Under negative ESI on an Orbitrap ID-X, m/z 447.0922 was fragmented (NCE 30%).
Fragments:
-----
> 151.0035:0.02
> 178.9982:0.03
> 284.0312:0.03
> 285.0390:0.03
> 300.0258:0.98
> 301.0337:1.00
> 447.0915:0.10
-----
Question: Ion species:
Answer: [M-H]-
Question: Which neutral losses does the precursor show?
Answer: C6H10O4 (an anhydro-deoxyhexose) to 301.0337
Question: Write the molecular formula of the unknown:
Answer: C21H20O11
Question: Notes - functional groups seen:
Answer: phenol, alcohol, glycoside, benzene ring
Question: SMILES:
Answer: CC1OC(Oc2c(-c3ccc(O)c(O)c3)oc3cc(O)cc(O)c3c2=O)C(O)C(O)C1O
Question: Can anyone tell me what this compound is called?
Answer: quercitrin
